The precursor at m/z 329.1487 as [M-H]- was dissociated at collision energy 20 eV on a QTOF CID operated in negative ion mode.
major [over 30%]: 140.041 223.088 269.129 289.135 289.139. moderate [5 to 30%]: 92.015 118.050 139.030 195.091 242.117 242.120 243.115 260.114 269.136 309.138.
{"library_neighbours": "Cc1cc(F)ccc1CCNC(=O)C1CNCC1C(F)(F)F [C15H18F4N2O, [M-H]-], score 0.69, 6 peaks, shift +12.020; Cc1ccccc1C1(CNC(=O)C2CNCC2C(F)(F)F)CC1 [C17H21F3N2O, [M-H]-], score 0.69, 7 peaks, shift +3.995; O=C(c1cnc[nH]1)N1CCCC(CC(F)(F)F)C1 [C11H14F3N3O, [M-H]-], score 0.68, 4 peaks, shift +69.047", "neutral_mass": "330.1555", "formula": "C16H21F3N2O2", "fragments": "289.135 C16H18FN2O2-; 269.129 C16H17N2O2-; 260.114 C12H15F3N2O-; 243.115 C14H15N2O2-; 242.120 C15H16NO2-; 242.117 C13H15F3N-; 195.091 C13H11N2-; 92.015 C5H2NO-", "smiles": "CCOCc1ccccc1CNC(=O)C1CNCC1C(F)(F)F", "name": "(3S,4S)-N-{[2-(ethoxymethyl)phenyl]methyl}-4-(trifluoromethyl)pyrrolidine-3-carboxamide"}
